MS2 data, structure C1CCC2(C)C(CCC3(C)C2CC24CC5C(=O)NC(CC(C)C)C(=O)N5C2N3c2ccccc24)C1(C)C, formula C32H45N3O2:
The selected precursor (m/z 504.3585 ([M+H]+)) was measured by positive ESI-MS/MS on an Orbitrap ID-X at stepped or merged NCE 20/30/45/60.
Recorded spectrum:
strong (>30%): 130.0649 [C9H8N+] 504.3584 [C32H46N3O2+] 144.0806 [C10H10N+] 300.1707 [C17H22N3O2+]
medium (5-30%): 334.2530 [C24H32N+] 81.0696 [C6H9+] 312.1709 [C18H22N3O2+] 95.0853 [C7H11+] 109.1009 [C8H13+] 210.1277 [C15H16N+] 149.1323 [C11H17+] 107.0853 [C8H11+] 69.0696 [C5H9+] 121.1009 [C9H13+] 123.1165 [C9H15+] 135.1166 [C10H15+] 93.0697 [C7H9+] 191.1790 [C14H23+] 199.0867 [C12H11N2O+] 205.1951 [C15H25+]
